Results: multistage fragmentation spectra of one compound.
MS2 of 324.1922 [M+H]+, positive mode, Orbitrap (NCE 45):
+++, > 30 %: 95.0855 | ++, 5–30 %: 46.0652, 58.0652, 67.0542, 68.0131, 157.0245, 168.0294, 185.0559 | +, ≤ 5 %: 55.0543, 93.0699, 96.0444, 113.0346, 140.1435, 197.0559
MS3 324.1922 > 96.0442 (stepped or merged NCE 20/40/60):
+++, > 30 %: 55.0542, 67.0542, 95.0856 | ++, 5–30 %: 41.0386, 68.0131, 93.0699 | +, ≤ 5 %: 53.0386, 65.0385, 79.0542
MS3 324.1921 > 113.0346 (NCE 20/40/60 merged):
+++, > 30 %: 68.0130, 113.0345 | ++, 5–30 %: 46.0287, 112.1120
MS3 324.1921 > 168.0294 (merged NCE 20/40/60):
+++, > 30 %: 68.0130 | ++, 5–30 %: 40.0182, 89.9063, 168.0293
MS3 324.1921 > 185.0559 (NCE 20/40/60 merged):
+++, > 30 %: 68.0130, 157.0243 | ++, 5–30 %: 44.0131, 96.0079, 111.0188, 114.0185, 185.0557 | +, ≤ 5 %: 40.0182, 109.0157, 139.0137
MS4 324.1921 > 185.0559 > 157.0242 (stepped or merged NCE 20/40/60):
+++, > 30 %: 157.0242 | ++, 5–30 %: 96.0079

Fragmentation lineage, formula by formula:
C16H26N3O4+ -(C11H20N2O3)-> C5H6NO+
C16H26N3O4+ -(C12H21NO2)-> C4H5N2O2+
C16H26N3O4+ -(C9H20N2)-> C7H6NO4+
C16H26N3O4+ -(C9H17N)-> C7H9N2O4+ -(C2H4)-> C5H5N2O4+
1. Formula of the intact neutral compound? C16H25N3O4
2. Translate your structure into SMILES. CCOC(=O)c1cc(C(=O)NCC2(CN(C)C)CCCC2)on1
